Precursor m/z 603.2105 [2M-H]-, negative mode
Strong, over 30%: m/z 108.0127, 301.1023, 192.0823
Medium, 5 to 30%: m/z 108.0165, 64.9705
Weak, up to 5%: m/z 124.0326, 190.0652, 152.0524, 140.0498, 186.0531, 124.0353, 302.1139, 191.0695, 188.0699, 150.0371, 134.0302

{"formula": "C13H19FN2O3S", "fragments": "108.0127 C2H6NO2S-, 64.9705 HO2S-", "groups": "phenol; tertiary amine; sulfonamide; benzene ring; pyrrolidine; aryl fluoride", "smiles": "CCNS(=O)(=O)C1CCN(Cc2cc(O)cc(F)c2)C1", "instrument": "Bruker timsTOF Pro 2", "collision_energy": "60 eV", "ccs": "229.7"}
